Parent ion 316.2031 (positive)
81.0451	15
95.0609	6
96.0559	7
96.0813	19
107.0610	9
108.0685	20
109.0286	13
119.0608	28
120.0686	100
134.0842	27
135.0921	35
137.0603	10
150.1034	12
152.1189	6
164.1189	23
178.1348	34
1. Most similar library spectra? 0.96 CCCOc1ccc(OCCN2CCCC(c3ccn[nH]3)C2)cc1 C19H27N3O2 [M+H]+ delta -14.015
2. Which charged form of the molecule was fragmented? [M+H]+
3. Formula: C18H25N3O2
4. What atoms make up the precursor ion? C18H26N3O2+
5. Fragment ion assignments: 178.1348 C10H16N3+, 164.1189 C9H14N3+, 135.0921 C8H11N2+, 134.0842 C8H10N2+, 120.0686 C7H8N2+, 119.0608 C7H7N2+, 108.0685 C6H8N2+, 96.0813 C6H10N+
6. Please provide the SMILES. CCOc1ccc(OCCN2CCCC(c3ccn[nH]3)C2)cc1
7. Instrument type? Bruker timsTOF Pro 2
8. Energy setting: 40 eV
9. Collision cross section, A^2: 183.0
